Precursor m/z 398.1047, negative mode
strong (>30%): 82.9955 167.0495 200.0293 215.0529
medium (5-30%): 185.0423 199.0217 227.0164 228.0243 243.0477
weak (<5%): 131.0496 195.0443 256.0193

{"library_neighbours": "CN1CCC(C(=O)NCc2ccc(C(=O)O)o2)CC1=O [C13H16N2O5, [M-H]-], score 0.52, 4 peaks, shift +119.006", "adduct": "[M-H]-", "formula": "C21H21NO5S", "fragments": "256.0193 C14H8O3S-; 243.0477 C14H11O2S-; 228.0243 C13H8O2S-; 227.0164 C13H7O2S-; 215.0529 C13H11OS-; 131.0496 C9H7O-; 82.9955 C4H3S-", "smiles": "COc1cccc(C2C(C(=O)c3cccs3)=C(O)C(=O)N2CC2CCCO2)c1", "instrument": "Orbitrap ID-X", "collision_energy": "NCE 60"}
